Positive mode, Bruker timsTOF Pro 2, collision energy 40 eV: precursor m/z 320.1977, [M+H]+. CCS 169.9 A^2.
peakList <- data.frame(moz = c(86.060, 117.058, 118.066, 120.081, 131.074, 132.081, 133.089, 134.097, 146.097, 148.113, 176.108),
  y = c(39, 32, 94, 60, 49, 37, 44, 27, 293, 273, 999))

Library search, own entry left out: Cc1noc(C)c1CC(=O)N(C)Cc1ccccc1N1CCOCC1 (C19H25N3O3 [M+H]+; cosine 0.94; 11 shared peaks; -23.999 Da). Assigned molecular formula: C17H25N3O3. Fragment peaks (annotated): 176.108 C11H14NO+; 148.113 C10H14N+; 146.097 C10H12N+; 120.081 C8H10N+; 118.066 C8H8N+. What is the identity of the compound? 4-hydroxy-N-methyl-N-{[2-(morpholin-4-yl)phenyl]methyl}pyrrolidine-2-carboxamide. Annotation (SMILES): CN(Cc1ccccc1N1CCOCC1)C(=O)C1CC(O)CN1.
